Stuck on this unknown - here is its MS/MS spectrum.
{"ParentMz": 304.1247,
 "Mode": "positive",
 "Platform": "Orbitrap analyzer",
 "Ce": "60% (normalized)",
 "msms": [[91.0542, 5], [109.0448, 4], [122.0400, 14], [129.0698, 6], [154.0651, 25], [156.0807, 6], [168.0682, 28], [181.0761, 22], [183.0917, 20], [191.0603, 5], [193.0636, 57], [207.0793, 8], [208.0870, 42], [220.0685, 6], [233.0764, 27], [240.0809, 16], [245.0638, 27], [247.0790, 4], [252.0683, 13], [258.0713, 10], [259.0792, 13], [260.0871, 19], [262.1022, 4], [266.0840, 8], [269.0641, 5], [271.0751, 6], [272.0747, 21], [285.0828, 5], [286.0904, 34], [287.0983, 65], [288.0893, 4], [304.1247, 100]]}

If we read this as [M+H]+, the neutral should be 304.1247 - 1.0073 = 303.1174 Da.
Formula: C19H14FN3, +0.8 ppm, RDBE 14 (one of 18 candidates at 5 ppm).
Breaking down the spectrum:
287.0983 C19H12FN2+, loss of ammonia (H3N)
286.0904 C19H11FN2+, loss of H4N
245.0638 C17H8FN+, loss of C2H7N2
208.0870 C13H10N3+, loss of C6H5F
193.0636 C12H7N3+, loss of C7H8F
181.0761 C12H9N2+, loss of C7H6FN
168.0682 C11H8N2+, loss of C8H7FN
So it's Fc1ccc(-c2cc(-c3ccc(C)cc3)c(C#N)c(N)n2)cc1, which fits C19H14FN3.
